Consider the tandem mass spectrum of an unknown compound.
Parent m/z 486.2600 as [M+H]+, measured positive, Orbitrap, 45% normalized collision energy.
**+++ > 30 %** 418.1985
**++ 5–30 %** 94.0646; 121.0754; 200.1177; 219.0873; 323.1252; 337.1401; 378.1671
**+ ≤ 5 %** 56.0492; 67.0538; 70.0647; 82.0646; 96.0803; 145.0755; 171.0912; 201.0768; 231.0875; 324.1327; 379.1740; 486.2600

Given [M+H]+, one obtains M = 486.2600 - 1.0073 = 485.2527 Da.
Neutral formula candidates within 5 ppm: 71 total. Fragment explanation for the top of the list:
C26H35N3O6 +0.3 ppm, 96%
C24H35ClF3N5 -1.2 ppm, 100%
C27H39N3OS2 -1.5 ppm, 100%
C23H36FN3O7 -2.1 ppm, 96%
C27H31N7O2 -2.5 ppm, 100%
Tie-break: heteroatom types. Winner C27H31N7O2 (-2.5 ppm, RDBE 16); runner-up C24H35ClF3N5 needs more element kinds.
With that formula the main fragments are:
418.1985 C22H24N7O2+, loss of C5H8
378.1671 C19H20N7O2+, loss of C8H12
337.1401 C17H17N6O2+, loss of C10H15N
200.1177 C12H14N3+, loss of C15H18N4O2
121.0754 C7H9N2+, loss of C20H23N5O2
Pretty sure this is Palbociclib-propargyl, C27H31N7O2, SMILES c1cc(N2CCN(CC#C)CC2)cnc1Nc1ncc2c(C)c(C(C)=O)c(=O)n(C3CCCC3)c2n1.
